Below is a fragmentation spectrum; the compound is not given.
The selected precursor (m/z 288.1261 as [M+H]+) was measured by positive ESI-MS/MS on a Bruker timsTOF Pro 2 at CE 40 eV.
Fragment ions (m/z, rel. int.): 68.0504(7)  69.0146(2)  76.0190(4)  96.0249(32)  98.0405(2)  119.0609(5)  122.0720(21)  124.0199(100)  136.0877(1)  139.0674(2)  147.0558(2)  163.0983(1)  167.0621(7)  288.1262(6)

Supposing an [M+H]+ ion, M works out to 288.1261 - 1.0073 = 287.1188 Da.
28 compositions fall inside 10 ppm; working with C14H14FN5O (+2.0 ppm; RDBE 10).
Product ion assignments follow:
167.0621 C8H8FN2O+, loss of C6H7N3
124.0199 C6H3FNO+, loss of C8H12N4
119.0609 C7H7N2+, loss of C7H8FN3O
96.0249 C5H3FN+, loss of C9H12N4O
68.0504 C4H6N+, loss of C10H9FN4O
This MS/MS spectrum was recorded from n1nc(C2CC2)n2c1CN(C(=O)c1ccncc1F)CC2, which has the formula C14H14FN5O.
